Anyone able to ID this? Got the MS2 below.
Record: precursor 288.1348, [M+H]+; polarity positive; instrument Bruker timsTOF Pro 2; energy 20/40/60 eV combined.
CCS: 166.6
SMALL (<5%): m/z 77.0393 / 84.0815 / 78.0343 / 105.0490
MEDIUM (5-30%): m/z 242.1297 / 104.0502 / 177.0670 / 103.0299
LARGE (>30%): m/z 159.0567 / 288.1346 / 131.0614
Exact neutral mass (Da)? 287.1270. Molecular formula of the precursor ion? C15H18N3O3+. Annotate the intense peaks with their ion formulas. 242.1297 C14H16N3O+; 159.0567 C9H7N2O+; 131.0614 C8H7N2+; 84.0815 C5H10N+; 77.0393 C6H5+. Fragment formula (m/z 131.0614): C8H7N2+. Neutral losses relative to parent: CH2O2 (formic acid (or H2O + CO)) to 242.1297. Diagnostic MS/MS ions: 84.0815 = tetrahydropyridinium (piperidine type). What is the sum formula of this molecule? C15H17N3O3. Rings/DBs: 9. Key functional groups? carboxylic acid; amide; pyridine; piperidine; imidazole. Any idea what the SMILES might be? Cc1cccc2nc(C(=O)N3CCCCC3C(=O)O)cn12. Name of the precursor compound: (2R)-1-{5-methylimidazo[1,2-a]pyridine-2-carbonyl}piperidine-2-carboxylic acid.
